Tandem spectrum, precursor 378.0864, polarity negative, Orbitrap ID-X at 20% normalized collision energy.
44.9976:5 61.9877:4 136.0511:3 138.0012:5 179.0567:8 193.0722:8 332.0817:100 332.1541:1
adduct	[M+HCOO]-
neutral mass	333.0896
candidate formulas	C9H15F4N5O2S (-0.2 ppm), C11H13F2N5O5 (-0.8 ppm), C17H11F4N3 (-2.1 ppm), C12H14F3N5OS (+3.2 ppm), C14H15N5O3S (-4.1 ppm); 36 CHNOPSFCl formulas within 5 ppm
formula	C14H15N5O3S
precursor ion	C15H16N5O5S-
groups	amide; thiophene; imidazole; pyrimidine
smiles	c1cscc1CNC(=O)Cn1cnc2c1c(=O)n(C)c(=O)n2C
